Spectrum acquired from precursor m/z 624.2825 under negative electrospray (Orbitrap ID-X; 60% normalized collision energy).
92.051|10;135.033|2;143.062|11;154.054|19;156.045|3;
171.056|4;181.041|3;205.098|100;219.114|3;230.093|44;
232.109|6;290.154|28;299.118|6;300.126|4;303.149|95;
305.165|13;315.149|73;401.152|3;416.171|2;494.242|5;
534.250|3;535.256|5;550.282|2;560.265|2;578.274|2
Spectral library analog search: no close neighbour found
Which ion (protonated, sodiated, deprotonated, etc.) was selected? [M+HCOO]-
Which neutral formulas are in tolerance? C34H37N5O4 (-0.4 ppm), C22H40F2N9O5P (-2.6 ppm), C24H43F6N5S2 (-3.6 ppm); 171 CHNOPSFCl formulas within 5 ppm
What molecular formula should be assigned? C34H37N5O4
Compound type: Benzene and substituted derivatives / Anilides
Connectivity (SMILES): Cc1c(NC(=O)c2ccc(C(C)(C)C)cc2)cccc1-c1cn(C)c(=O)c(Nc2ccc(C(=O)N3CCOCC3)cc2)n1
